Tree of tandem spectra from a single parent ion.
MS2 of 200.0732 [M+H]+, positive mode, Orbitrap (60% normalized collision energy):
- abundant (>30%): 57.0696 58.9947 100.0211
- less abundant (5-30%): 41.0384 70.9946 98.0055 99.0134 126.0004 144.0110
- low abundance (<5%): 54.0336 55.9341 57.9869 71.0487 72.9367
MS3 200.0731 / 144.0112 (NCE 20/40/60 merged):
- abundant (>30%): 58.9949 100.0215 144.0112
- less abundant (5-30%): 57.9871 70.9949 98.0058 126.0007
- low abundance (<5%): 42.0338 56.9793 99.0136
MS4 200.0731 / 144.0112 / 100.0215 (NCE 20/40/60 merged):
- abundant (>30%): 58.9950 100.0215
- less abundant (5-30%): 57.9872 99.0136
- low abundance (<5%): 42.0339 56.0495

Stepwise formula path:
C9H14NO2S+, minus C4H8 gives C5H6NO2S+, minus CO2 gives C4H6NS+
Formula	C9H13NO2S
Smiles	CC(C)(C)Cc1ncc(C(=O)O)s1
